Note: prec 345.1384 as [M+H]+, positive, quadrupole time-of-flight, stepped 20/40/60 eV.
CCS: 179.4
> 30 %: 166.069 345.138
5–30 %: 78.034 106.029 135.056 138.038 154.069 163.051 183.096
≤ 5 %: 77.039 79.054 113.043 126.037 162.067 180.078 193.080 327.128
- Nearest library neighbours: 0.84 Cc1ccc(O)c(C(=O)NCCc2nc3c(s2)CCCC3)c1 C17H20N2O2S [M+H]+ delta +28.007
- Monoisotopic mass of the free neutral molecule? 344.1307
- Composition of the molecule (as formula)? C17H20N4O2S
- MS2 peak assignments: 183.096 C9H15N2S+, 166.069 C9H12NS+, 163.051 C8H7N2O2+, 154.069 C8H12NS+, 138.038 C7H8NS+, 135.056 C7H7N2O+, 106.029 C6H4NO+, 78.034 C5H4N+
- Interpret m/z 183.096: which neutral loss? C8H6N2O2
- Determine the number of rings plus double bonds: 10
- Write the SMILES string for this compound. O=C(CNC(=O)c1ccccn1)NCCc1nc2c(s1)CCCC2
